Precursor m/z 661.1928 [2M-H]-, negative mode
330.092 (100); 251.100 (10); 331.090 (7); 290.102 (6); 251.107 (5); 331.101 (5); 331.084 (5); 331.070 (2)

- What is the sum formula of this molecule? C16H17N3O3S
- Instrument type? Bruker timsTOF Pro 2
- Energy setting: 40 eV
- Collision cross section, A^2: 261.5
